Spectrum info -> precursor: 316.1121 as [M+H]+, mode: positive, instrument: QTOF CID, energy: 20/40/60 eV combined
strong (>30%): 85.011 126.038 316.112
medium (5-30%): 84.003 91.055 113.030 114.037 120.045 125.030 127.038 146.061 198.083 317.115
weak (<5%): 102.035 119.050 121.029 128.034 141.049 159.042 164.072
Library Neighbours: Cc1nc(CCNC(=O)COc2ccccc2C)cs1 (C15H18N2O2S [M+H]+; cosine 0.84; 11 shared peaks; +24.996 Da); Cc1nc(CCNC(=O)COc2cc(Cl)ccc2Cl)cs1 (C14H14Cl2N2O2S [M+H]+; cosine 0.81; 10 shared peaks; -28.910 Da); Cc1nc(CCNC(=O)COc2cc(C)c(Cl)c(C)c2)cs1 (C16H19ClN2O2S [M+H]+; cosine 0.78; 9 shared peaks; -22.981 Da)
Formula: C16H17N3O2S
Smiles: Cc1nc(CCNC(=O)C(C)Oc2ccccc2C#N)cs1
